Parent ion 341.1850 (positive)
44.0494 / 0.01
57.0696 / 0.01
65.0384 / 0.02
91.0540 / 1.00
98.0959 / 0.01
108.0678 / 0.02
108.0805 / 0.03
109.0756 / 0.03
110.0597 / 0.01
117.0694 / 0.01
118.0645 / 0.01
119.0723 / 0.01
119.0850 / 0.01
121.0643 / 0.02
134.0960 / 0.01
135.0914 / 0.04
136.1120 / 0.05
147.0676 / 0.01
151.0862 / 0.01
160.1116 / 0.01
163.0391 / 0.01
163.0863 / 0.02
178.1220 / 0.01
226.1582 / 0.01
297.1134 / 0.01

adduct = [M+H]+
neutral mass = 340.1787
formula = C20H24N2O3
precursor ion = C20H25N2O3+
fragments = 136.1120 C9H14N+, 91.0540 C7H7+
groups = carboxylic acid; amide; secondary amine; benzene ring
smiles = CCc1cccc(C)c1NC(=O)CC(NCc1ccccc1)C(=O)O
instrument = Orbitrap ID-X
collision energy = 60% (normalized)
